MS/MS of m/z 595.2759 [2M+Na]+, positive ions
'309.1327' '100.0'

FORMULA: C15H18N4O2
RDBE: 9
INSTRUMENT: Bruker timsTOF Pro 2
COLLISION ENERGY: stepped 20/40 eV
CCS: 233.1
